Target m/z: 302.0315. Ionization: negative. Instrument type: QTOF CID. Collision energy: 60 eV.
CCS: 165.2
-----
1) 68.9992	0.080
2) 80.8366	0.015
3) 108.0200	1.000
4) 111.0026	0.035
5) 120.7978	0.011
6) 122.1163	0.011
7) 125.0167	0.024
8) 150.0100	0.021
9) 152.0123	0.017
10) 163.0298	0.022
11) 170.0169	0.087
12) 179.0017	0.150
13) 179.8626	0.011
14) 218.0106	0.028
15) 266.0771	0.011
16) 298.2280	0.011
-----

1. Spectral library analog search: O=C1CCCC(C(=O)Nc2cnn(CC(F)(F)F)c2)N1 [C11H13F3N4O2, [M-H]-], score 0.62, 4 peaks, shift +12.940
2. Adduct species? [M-H]-
3. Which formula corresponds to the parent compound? C12H9ClF3N3O
4. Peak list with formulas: 170.0169 C6H2F2N3O-, 108.0200 C4H2N3O-
5. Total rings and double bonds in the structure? 8
6. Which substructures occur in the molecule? amide, benzene ring, pyrazole, trifluoromethyl, aryl chloride
7. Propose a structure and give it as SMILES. c1cc(NC(=O)c2ccc(Cl)cc2)nn1CC(F)(F)F
